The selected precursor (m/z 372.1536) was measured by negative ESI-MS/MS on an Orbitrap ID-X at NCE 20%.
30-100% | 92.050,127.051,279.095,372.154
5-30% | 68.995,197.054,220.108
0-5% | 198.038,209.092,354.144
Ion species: [M-H]-. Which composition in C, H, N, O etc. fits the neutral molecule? C17H22F3N3O3. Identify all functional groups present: amide; alcohol; pyridine; piperidine; trifluoromethyl. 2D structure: CC(C)(NC(=O)C(F)(F)F)C(=O)N1CCC(O)(Cc2ccccn2)CC1.
